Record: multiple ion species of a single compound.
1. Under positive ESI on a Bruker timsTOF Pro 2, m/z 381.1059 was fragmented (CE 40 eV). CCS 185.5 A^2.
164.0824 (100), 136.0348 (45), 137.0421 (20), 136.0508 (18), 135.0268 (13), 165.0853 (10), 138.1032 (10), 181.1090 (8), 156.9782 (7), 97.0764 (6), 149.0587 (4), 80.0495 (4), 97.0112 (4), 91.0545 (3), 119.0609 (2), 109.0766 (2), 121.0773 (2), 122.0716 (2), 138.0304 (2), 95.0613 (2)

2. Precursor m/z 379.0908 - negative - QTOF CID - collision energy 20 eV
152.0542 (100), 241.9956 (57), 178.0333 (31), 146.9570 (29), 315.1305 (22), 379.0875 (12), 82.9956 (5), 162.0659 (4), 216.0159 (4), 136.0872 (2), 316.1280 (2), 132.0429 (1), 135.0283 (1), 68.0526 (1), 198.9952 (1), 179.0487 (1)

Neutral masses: 380.0986 from 381.1059 as [M+H]+, 380.0981 from 379.0908 as [M-H]-.
1. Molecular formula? C16H20N4O3S2
2. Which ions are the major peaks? from the [M+H]+ precursor, 164.0824 C8H10N3O+; 138.1032 C7H12N3+; 136.0508 C6H6N3O+; 136.0348 C8H8S+; 135.0268 C8H7S+
3. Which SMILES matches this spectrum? C1(c2nn(C)cc2NC(=O)NC2CC(C)S(=O)(=O)c3sccc32)CC1
